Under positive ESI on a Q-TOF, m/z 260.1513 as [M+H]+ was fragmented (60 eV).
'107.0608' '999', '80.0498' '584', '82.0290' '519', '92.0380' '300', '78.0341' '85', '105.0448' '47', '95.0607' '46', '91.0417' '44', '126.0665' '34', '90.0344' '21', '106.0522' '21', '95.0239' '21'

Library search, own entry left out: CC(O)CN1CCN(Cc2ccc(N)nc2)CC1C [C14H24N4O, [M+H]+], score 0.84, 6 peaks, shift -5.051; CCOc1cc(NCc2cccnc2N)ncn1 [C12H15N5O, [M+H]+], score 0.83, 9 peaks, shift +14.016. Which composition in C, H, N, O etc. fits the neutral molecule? C13H17N5O. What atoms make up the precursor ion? C13H18N5O+. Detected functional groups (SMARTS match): pyridine; pyrimidine. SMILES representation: CCOc1cc(N(C)Cc2ccc(N)nc2)ncn1.
